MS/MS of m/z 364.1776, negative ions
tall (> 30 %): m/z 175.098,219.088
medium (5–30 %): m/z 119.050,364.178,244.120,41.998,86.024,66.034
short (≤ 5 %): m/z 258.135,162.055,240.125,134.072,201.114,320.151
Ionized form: [M-H]-
Candidate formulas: C16H28FNO7 (-0.3 ppm), C12H24F5N5O2 (-0.4 ppm), C20H23N5O2 (-0.8 ppm), C11H25FN9O2P (-1.1 ppm), C17H32FNO2S2 (-2.7 ppm); 20 CHNOPSFCl formulas within 5 ppm
So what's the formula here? C20H23N5O2
Do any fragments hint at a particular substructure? 41.998 = cyanate
What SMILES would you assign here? Cc1nn(C)c(C)c1-c1cc(C(=O)N2CCOC(c3ccccc3)C2)[nH]n1
Instrument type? Orbitrap ID-X
CE: NCE 30%
